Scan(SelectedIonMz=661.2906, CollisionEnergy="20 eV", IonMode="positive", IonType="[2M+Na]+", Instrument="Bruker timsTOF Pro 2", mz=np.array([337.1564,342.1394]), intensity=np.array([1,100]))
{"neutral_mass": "319.1496", "formula": "C17H19F2N3O", "fragments": "342.1394 C17H19F2N3NaO+"}
